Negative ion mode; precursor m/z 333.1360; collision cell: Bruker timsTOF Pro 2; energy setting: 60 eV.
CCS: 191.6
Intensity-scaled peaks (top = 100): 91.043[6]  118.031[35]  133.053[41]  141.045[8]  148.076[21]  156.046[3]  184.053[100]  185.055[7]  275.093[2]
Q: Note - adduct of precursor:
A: [M-H]-
Q: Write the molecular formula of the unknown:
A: C19H18N4O2
Q: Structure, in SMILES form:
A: CC(=O)N(C)c1ccc(C(=O)Nc2ccc(-c3cc[nH]n3)cc2)cc1
Q: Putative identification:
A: 4-(N-methylacetamido)-N-[4-(1H-pyrazol-3-yl)phenyl]benzamide
